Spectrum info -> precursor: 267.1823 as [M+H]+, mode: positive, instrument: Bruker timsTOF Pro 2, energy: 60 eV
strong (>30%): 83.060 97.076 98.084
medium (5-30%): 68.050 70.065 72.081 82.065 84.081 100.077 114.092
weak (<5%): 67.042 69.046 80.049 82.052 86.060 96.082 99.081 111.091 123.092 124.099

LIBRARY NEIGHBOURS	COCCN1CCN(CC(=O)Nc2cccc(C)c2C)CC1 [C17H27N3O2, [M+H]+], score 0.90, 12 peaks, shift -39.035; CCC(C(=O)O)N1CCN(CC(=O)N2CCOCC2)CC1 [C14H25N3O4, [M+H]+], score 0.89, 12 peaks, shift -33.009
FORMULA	C13H22N4O2
FRAGMENTS	114.092 C6H12NO+; 100.077 C5H10NO+; 98.084 C5H10N2+; 97.076 C5H9N2+; 84.081 C5H10N+; 83.060 C4H7N2+; 82.065 C5H8N+; 70.065 C4H8N+
RDBE	5
GROUPS	alcohol; tertiary amine; piperazine
SMILES	CC(O)CN1CCN(Cc2noc(C3CC3)n2)CC1
